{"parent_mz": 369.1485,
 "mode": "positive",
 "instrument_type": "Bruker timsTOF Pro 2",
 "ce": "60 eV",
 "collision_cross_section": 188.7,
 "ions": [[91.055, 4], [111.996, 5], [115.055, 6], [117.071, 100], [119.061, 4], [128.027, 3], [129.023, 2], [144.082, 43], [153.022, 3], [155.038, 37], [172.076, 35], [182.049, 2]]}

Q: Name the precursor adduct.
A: [M+H]+
Q: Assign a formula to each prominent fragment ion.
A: 172.076 C11H10NO+, 155.038 C7H8ClN2+, 144.082 C10H10N+, 115.055 C9H7+, 111.996 C5H3ClN+
Q: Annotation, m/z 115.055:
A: C9H7+
Q: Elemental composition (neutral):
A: C20H21ClN4O
Q: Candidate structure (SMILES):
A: C1CN(c2ncccc2Cl)CCN1C(=O)c1cc2c(C)c(C)ccc2[nH]1
